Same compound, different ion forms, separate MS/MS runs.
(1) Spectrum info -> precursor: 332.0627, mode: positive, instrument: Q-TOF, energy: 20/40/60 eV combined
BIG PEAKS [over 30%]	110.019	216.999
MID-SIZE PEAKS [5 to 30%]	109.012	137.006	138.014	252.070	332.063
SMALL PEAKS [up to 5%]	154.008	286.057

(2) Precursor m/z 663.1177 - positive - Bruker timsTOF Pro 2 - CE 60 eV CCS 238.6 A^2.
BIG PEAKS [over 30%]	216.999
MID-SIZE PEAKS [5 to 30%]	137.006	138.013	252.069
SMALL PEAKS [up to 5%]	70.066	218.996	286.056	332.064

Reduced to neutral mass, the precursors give 331.0554 from 332.0627 as [M+H]+, 331.0552 from 663.1177 as [2M+H]+.
1. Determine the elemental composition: C13H17NO5S2
2. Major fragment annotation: from the [2M+H]+ precursor, 252.069 C12H14NO3S+; 216.999 C8H9O3S2+; 138.013 C7H6OS+; 137.006 C7H5OS+
3. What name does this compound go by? 1-[4-(methanesulfonylmethyl)-5-methylthiophene-2-carbonyl]pyrrolidine-2-carboxylic acid
4. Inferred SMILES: C(=O)(c1cc(CS(C)(=O)=O)c(C)s1)N1CCCC1C(=O)O
